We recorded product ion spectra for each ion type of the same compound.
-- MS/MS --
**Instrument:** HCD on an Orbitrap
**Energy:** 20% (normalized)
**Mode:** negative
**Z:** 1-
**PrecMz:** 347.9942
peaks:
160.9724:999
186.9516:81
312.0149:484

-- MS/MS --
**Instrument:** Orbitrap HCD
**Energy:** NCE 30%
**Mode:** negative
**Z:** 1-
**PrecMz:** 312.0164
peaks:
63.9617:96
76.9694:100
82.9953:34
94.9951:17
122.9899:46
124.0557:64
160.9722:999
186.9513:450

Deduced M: 313.0248 from 347.9942 as [M+Cl]-, 313.0237 from 312.0164 as [M-H]-.
Q: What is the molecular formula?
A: C13H12FNO3S2
Q: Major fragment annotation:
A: from the [M-H]- precursor, 186.9513 C6H3O3S2-, 124.0557 C7H7FN-, 82.9953 C4H3S-, 76.9694 CHO2S-, 63.9617 O2S-
Q: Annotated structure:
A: Cc1ccc(F)cc1NC(=O)CS(=O)(=O)c1cccs1
